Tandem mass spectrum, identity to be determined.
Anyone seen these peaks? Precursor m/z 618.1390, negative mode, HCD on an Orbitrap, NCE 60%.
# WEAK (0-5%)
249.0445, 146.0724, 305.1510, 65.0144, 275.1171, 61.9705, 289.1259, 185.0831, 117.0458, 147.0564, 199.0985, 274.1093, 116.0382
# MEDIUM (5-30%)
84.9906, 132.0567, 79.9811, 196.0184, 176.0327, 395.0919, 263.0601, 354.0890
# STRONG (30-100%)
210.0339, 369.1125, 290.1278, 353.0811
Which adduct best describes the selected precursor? [M+HCOO]-. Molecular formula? C25H22F3N7O4S. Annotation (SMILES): CN(c1ccc(NC(=O)Nc2ccc(OC(F)(F)F)cc2)cc1)c1ccnc(Nc2cccc(S(N)(=O)=O)c2)n1.
